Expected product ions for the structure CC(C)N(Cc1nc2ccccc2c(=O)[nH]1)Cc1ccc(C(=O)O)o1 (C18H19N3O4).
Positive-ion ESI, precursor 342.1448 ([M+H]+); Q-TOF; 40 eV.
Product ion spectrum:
- > 30 %: 125.0238 [C6H5O3+]
- 5–30 %: 79.0185 [C5H3O+]	81.0342 [C5H5O+]	97.0290 [C5H5O2+]	147.0556 [C8H7N2O+]
- ≤ 5 %: 176.0823 [C9H10N3O+]	196.0974 [C10H14NO3+]
Collision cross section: 176.1
